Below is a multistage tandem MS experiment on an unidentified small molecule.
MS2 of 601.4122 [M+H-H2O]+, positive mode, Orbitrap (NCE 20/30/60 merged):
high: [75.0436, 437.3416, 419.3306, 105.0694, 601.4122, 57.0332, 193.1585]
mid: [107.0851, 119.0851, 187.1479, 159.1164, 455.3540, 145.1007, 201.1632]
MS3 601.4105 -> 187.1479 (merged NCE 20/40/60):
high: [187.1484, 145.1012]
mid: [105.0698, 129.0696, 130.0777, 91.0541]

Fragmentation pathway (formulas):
C36H57O7+ -(C22H38O7)-> C14H19+
Question: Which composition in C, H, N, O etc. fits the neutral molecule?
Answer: C36H58O8
Question: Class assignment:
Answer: Lipids and lipid-like molecules / Prenol lipids
Question: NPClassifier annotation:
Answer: Terpenoids > Triterpenoids
Question: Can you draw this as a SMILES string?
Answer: C12(C)CCC3C(C)(CO)C(OC4OC(C)C(O)C(O)C4O)CCC3(C)C1C=CC13OCC4(CCC(C)(C)CC41)C(O)CC23C
Question: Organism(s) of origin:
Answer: Bupleurum chinense, Bupleurum marginatum
